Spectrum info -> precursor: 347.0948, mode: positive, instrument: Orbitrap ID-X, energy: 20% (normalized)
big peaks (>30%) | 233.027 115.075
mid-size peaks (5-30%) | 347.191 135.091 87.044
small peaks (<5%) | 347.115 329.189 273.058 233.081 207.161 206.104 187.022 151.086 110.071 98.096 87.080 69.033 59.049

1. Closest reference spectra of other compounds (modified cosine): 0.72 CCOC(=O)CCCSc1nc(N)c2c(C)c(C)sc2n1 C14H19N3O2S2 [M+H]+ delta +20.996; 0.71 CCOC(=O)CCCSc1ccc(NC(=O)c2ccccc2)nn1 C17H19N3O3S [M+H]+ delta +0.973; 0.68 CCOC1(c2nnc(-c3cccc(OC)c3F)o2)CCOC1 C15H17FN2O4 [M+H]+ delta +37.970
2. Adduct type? [M+H]+
3. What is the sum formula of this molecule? C18H18O5S
4. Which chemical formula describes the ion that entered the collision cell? C18H19O5S+
5. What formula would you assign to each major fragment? 233.027 C12H9O3S+; 115.075 C6H11O2+; 87.044 C4H7O2+
6. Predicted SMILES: c1(OC(C)(C)C(=O)OCC)cccc2c1S(=O)(=O)c1ccccc1-2
